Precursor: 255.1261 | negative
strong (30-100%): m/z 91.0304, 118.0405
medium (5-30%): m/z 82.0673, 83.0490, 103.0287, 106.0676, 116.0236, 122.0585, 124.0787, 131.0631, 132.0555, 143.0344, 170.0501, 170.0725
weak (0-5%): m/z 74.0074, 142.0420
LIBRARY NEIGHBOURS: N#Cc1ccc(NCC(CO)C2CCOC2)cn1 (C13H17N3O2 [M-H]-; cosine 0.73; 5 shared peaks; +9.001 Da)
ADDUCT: [M-H]-
FORMULA: C14H16N4O
PRECURSOR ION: C14H15N4O-
FRAGMENTS: 142.0420 C8H4N3-, 131.0631 C8H7N2-, 124.0787 C7H10NO-, 118.0405 C6H4N3-, 106.0676 C7H8N-, 91.0304 C5H3N2-, 82.0673 C5H8N-
GROUPS: nitrile; pyridine
SMILES: Cc1noc(C)c1C(C)CNc1cc(C#N)ccn1
INSTRUMENT: Bruker timsTOF Pro 2
COLLISION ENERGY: 40 eV
CCS: 161.7
